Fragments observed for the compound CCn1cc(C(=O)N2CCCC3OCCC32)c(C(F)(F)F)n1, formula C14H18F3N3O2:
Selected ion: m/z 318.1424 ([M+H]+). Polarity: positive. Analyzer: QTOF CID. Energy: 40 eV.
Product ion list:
191.043 100 C7H6F3N2O+
163.012 88 C5H2F3N2O+
110.097 13 C7H12N+
111.081 4 C7H11O+
143.006 2
173.053 2
Ion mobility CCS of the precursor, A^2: 165.5
